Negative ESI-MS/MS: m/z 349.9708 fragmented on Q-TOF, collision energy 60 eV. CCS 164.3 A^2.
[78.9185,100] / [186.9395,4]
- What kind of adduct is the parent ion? [M-H]-
- Neutral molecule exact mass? 350.9776
- What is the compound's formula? C11H14BrNO5S
- Which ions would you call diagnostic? 78.9185 = bromide
- Annotated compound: 3-(N-methyl-3-bromo-5-methoxybenzenesulfonamido)propanoic acid
- Give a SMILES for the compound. COc1cc(Br)cc(S(=O)(=O)N(C)CCC(=O)O)c1
